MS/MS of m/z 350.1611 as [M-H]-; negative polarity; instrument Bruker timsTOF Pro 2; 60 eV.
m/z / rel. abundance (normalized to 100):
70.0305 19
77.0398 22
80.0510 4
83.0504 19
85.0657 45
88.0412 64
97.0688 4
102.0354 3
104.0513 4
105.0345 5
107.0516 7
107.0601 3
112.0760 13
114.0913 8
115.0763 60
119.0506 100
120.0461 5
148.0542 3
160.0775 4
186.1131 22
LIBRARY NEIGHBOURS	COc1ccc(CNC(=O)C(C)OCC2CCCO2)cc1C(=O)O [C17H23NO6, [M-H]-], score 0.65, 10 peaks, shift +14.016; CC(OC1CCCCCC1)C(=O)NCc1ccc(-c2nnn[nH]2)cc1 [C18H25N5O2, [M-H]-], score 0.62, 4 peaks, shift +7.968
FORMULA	C18H25NO6
FRAGMENTS	119.0506 C8H7O-; 115.0763 C6H11O2-; 88.0412 C3H6NO2-
SMILES	COc1ccc(CNC(=O)C(C)OCC2CCCCO2)cc1C(=O)O
